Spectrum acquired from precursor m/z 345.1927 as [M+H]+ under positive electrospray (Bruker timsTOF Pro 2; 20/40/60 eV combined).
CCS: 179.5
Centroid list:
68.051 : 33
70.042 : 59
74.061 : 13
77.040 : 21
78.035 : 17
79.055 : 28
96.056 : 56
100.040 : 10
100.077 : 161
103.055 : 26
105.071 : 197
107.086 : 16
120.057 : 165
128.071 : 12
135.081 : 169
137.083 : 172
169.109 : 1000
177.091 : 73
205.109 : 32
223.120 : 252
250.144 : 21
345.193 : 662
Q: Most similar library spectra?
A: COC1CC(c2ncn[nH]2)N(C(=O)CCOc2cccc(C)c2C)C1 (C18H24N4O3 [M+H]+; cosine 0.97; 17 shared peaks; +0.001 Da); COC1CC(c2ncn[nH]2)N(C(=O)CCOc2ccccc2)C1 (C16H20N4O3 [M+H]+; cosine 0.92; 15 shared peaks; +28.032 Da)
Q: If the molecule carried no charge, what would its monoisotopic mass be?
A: 344.1848
Q: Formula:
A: C18H24N4O3
Q: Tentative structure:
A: COC1CC(c2ncn[nH]2)N(C(=O)CCOc2ccc(C)cc2C)C1
